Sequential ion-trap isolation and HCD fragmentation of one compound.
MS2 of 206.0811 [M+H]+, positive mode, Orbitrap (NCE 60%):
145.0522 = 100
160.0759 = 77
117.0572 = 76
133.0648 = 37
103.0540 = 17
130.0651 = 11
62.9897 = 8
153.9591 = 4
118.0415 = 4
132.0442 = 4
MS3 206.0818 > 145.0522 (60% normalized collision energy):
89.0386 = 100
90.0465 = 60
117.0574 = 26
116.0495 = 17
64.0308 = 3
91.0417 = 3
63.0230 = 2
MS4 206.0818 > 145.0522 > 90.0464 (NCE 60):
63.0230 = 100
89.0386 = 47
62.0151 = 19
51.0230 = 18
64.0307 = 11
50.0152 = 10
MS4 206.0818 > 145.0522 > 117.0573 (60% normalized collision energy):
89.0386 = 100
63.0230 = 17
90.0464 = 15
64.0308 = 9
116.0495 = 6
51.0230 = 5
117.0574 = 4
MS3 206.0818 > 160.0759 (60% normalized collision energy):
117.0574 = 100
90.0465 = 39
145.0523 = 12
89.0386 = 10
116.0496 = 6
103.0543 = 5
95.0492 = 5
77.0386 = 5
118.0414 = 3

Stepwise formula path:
C11H12NO3+ -(C2H5O2)-> C9H7NO+ -(C2HNO)-> C7H6+
C11H12NO3+ -(C2H5O2)-> C9H7NO+ -(CO)-> C8H7N+
C11H12NO3+ -(CH2O2)-> C10H10NO+
1. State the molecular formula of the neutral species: C11H11NO3
2. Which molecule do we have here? 5-Methoxyindole-3-acetic acid
3. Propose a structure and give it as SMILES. COc1ccc2[nH]cc(CC(=O)O)c2c1
